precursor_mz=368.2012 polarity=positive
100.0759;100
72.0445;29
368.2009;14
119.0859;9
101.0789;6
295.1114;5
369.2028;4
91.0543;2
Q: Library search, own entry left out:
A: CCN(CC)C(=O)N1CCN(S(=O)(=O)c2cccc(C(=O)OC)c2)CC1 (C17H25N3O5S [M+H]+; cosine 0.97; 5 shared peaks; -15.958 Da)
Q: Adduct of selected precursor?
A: [M+H]+
Q: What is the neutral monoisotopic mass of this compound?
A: 367.1930
Q: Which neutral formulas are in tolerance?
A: C18H26F5NO (+1.3 ppm), C15H27F6NO2 (-1.8 ppm), C18H29N3O3S (+2.6 ppm), C16H31F2N3S2 (+3.2 ppm), C18H26FN3O4 (+8.7 ppm); 44 CHNOPSFCl formulas within 10 ppm
Q: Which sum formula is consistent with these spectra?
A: C18H29N3O3S
Q: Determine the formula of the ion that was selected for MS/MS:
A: C18H30N3O3S+
Q: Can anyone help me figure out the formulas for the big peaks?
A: 295.1114 C14H19N2O3S+; 119.0859 C9H11+; 100.0759 C5H10NO+; 72.0445 C3H6NO+
Q: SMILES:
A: CCN(CC)C(=O)N1CCN(S(=O)(=O)c2c(C)cc(C)cc2C)CC1
Q: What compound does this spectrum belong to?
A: N,N-diethyl-4-(2,4,6-trimethylbenzenesulfonyl)piperazine-1-carboxamide
Q: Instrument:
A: Bruker timsTOF Pro 2
Q: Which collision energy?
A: stepped 20/40/60 eV
Q: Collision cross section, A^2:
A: 183.5
